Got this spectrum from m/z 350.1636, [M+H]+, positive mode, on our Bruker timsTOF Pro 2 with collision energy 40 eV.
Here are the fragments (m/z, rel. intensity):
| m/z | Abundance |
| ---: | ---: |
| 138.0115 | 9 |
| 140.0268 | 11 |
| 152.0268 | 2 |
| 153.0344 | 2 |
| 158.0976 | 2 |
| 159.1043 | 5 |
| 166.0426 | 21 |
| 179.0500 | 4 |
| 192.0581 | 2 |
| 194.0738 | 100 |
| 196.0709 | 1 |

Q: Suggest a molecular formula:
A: C18H24ClN3O2
Q: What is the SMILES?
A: CN(CCN1C(=O)CCC1=O)C1CCN(c2ccc(Cl)cc2)CC1
